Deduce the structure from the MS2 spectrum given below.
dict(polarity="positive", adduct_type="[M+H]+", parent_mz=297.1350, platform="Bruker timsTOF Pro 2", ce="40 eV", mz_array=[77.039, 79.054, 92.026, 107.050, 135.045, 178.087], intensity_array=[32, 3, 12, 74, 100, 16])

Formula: C16H16N4O2
Smiles: COc1cccc(C(=O)NCCNc2ccc(C#N)nc2)c1
